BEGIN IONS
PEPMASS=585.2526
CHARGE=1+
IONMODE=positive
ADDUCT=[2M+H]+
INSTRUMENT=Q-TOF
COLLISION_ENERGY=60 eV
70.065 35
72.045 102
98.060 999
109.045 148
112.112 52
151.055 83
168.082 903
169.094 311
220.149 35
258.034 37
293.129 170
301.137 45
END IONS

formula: C15H17FN2O3
rdbe: 8
smiles: O=C1CCCC(C(=O)N2CCOc3cccc(F)c3C2)N1
